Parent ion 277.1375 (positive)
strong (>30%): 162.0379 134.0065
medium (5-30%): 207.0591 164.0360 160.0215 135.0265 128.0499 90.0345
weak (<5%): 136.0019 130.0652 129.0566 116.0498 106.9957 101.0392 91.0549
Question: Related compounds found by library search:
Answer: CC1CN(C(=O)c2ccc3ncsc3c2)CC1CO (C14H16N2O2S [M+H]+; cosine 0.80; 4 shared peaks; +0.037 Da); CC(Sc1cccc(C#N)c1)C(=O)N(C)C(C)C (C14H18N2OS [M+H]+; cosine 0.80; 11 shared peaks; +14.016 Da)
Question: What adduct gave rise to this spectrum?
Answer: [M+H]+
Question: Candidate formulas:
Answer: C9H19F3N2O4 (+1.9 ppm), C15H20N2OS (+2.1 ppm), C12H18F6 (-3.8 ppm), C10H20F4N2S (+6.8 ppm); 22 CHNOPSFCl formulas within 10 ppm
Question: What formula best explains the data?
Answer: C15H20N2OS
Question: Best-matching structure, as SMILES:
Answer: c1ccc(C#N)cc1SC(C)C(=O)NC(C)(C)CC
Question: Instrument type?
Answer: Bruker timsTOF Pro 2
Question: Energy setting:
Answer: stepped 20/40/60 eV
Question: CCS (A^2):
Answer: 165.0
